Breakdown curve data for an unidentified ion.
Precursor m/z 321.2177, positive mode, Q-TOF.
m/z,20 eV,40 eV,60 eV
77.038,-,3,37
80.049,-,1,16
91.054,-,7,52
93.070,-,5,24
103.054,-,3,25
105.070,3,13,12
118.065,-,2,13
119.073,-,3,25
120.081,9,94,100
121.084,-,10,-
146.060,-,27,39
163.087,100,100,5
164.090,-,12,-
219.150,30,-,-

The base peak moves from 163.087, C9H11N2O+, at the lowest energy to 120.081, C8H10N+, at the highest.
Question: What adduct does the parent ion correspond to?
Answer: [M+H]+
Question: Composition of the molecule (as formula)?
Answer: C18H28N2O3
Question: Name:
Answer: 3-tert-butyl-1-({3-[(oxan-4-yloxy)methyl]phenyl}methyl)urea
Question: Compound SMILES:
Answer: CC(C)(C)NC(=O)NCc1cccc(COC2CCOCC2)c1
